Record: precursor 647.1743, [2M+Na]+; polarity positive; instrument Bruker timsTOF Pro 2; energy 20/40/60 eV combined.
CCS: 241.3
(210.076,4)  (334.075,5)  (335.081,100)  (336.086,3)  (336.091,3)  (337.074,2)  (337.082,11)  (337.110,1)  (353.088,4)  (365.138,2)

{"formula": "C17H16N2O2S"}
